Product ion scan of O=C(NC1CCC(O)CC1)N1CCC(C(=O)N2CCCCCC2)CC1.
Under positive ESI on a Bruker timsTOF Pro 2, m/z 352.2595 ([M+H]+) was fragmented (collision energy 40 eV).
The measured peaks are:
strong (>30%): 100.113 [C6H14N+] 112.077 [C6H10NO+] 126.092 [C7H12NO+] 194.155 [C12H20NO+] 237.160 [C13H21N2O2+]
medium (5-30%): 84.081 [C5H10N+] 211.181 [C12H23N2O+]
weak (<5%): 83.086 [C6H11+] 98.097 [C6H12N+] 110.060 [C6H8NO+]
Ion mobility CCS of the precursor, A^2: 191.0
